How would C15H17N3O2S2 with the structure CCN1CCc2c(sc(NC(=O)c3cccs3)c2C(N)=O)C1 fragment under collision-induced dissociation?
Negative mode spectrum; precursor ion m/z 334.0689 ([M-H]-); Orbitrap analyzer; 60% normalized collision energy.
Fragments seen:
strong (>30%): 41.998 [CNO-] 150.001 [C7H4NOS-]
medium (5-30%): 82.995 [C4H3S-] 193.007 [C8H5N2O2S-] 258.999 [C12H7N2OS2-]
weak (<5%): 65.998 90.034 126.001 [C5H4NOS-] 142.962 179.028 [C8H7N2OS-] 207.059 [C10H11N2OS-] 234.004 [C11H8NOS2-]
